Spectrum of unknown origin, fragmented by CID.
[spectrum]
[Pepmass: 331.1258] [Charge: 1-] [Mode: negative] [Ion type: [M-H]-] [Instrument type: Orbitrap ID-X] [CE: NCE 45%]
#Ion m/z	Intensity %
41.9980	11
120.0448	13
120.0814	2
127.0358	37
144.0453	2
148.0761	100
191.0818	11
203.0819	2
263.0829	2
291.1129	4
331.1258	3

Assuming [M-H]-, subtracting the adduct gives 331.1258 + 1.0073 = 332.1331 Da for the neutral.
formula_candidates=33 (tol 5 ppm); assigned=C18H18F2N2O2; error=-1.7 ppm; rdbe=10
My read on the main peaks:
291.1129 C18H15N2O2-, loss of F2H2
191.0818 C10H11N2O2-, loss of C8H6F2
148.0761 C9H10NO-, loss of C9H7F2NO
127.0358 C7H5F2-, loss of C11H12N2O2
120.0448 C7H6NO-, loss of C11H11F2NO
41.9980 CNO-, loss of C17H17F2NO; cyanate
These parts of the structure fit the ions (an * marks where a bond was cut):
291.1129 *c1cccc(CCNC(=O)c2cc(=O)[nH]c3c2CCCC3)c1*
191.0818 *NC(=O)c1cc(=O)[nH]c2c1CCCC2
148.0761 *c1cc(=O)[nH]c2c1CCCC2
127.0358 *Cc1cccc(F)c1F
Structure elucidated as c1ccc(F)c(F)c1CCNC(=O)c1cc(=O)[nH]c2c1CCCC2; its formula is C18H18F2N2O2.
